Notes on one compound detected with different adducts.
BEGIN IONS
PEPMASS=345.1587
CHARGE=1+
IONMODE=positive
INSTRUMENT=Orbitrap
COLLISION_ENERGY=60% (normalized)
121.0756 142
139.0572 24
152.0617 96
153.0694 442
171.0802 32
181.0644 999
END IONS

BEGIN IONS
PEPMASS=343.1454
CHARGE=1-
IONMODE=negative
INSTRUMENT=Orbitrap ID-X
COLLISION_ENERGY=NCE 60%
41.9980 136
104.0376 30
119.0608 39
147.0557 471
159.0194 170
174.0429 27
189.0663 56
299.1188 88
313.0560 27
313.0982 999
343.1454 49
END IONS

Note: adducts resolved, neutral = 344.1514 from 345.1587 as [M+H]+; 344.1527 from 343.1454 as [M-H]-.
{"formula": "C22H20N2O2", "fragments": "from the [M+H]+ precursor, 181.0644 C13H9O+; 153.0694 C12H9+; 152.0617 C12H8+; 121.0756 C7H9N2+", "smiles": "c1cc(C(=O)Nc2ccc(N(C)C(C)=O)cc2)ccc1-c1ccccc1"}
